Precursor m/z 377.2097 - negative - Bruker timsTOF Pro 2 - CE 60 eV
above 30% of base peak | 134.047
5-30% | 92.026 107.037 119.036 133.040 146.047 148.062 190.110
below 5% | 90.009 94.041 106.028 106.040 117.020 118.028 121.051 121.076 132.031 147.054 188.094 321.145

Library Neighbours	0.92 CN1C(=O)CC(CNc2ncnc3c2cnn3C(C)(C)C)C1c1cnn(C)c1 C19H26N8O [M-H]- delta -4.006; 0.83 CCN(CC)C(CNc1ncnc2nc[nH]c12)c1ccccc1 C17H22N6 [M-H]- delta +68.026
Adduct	[M-H]-
Neutral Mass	378.2168
Formula	C21H26N6O
Groups	lactam, benzene ring, pyrazole, pyrimidine
Smiles	CC(C)(C)n1ncc2c(NCC3CC(=O)N(Cc4ccccc4)C3)ncnc21
